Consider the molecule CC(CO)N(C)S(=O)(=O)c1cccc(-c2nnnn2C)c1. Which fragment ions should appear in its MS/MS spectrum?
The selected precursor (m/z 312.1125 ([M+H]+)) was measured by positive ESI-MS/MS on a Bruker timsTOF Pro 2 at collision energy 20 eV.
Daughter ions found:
254.071:100[C9H12N5O2S+] 211.054:76 312.113:42[C12H18N5O3S+] 197.038:24 131.061:18 294.102:17[C12H16N5O2S+] 269.096:16 195.022:7 226.066:4 237.071:4
